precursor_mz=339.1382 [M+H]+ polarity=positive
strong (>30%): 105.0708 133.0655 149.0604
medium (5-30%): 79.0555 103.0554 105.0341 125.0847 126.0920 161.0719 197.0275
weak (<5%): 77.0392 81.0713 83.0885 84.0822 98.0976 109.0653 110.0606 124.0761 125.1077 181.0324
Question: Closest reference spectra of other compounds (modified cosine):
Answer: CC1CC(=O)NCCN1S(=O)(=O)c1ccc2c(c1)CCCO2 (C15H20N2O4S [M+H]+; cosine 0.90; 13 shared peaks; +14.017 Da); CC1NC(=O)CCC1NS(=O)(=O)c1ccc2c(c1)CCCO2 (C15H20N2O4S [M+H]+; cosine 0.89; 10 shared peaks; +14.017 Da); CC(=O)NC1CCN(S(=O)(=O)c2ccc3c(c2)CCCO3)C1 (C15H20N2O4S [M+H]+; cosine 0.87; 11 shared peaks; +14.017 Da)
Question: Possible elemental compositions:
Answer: C15H20FN4O2P (+0.4 ppm), C16H22N2O4S (+2.6 ppm), C15H24ClFO5 (+3.8 ppm), C12H24FN4O2PS (-9.6 ppm); 68 CHNOPSFCl formulas within 10 ppm
Question: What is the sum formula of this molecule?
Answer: C16H22N2O4S
Question: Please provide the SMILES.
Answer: CC1(C)NC(=O)CCC1NS(=O)(=O)c1ccc2c(c1)CCCO2
Question: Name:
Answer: N-(2,2-dimethyl-6-oxopiperidin-3-yl)-3,4-dihydro-2H-1-benzopyran-6-sulfonamide
Question: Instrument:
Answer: Bruker timsTOF Pro 2
Question: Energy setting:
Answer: 40 eV
Question: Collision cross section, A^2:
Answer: 181.4
